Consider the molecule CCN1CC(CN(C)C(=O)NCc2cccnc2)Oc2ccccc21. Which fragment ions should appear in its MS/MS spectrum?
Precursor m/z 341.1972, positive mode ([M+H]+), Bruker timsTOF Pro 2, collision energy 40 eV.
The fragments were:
(92.0505,3) (C6H6N+) / (120.0456,15) (C7H6NO+) / (134.0607,3) (C8H8NO+) / (135.0567,19) (C7H7N2O+) / (136.0766,4) (C8H10NO+)
(146.0607,16) (C9H8NO+) / (148.0765,46) (C9H10NO+) / (150.0920,20) (C9H12NO+) / (164.1077,11) (C10H14NO+) / (174.0921,100) (C11H12NO+)
(176.1078,72) (C11H14NO+) / (207.1499,13) (C12H19N2O+)
